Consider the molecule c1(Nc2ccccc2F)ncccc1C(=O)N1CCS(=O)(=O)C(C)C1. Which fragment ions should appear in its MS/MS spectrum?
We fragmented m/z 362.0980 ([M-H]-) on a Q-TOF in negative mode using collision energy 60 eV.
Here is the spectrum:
Strong, >30%: 63.963 [O2S-] 90.986 [C2H3O2S-] 167.061 [C11H7N2-]
Medium, 5-30%: 91.029 [C5H3N2-] 91.032 141.046 [C9H5N2-]
Weak, <5%: 118.041 [C6H4N3-] 129.044 [C8H5N2-] 132.032 165.048 185.054 210.067 [C12H8N3O-]
